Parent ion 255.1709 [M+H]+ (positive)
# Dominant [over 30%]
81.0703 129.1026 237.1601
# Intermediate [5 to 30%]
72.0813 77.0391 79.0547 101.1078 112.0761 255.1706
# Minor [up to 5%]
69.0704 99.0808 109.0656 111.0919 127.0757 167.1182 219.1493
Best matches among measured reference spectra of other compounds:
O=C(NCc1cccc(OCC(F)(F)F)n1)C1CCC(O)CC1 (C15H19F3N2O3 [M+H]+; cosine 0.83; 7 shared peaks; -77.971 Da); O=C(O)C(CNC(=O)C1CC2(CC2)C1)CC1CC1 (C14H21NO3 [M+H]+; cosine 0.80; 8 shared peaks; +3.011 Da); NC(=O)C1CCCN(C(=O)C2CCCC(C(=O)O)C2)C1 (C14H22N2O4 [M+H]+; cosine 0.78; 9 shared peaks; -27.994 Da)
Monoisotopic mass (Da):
254.1630
Best-fit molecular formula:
C13H22N2O3
The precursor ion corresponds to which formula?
C13H23N2O3+
Which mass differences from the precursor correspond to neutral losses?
H2O (water) to 237.1601
Any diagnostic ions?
72.0813 = valine immonium
Please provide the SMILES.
CC1(C)CNC(=O)C1NC(=O)C1CCC(O)CC1
MS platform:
Bruker timsTOF Pro 2
Which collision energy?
20/40/60 eV combined
Collision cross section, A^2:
163.1
